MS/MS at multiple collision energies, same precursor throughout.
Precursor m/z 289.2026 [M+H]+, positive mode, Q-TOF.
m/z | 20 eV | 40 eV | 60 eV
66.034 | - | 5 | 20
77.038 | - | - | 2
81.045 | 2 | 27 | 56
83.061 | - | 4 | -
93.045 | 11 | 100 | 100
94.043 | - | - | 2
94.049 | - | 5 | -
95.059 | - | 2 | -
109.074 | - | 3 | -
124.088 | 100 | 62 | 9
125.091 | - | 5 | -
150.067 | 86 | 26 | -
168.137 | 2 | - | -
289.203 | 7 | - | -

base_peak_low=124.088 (C6H10N3+); base_peak_high=93.045 (C5H5N2+)
Formula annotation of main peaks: 150.067 C7H8N3O+; 124.088 C6H10N3+; 93.045 C5H5N2+; 81.045 C4H5N2+; 66.034 C4H4N+. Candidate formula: C16H24N4O. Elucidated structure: CN(Cc1cnccn1)C(=O)NC1CC1C1CCCCC1. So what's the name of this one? 3-(2-cyclohexylcyclopropyl)-1-methyl-1-[(pyrazin-2-yl)methyl]urea.
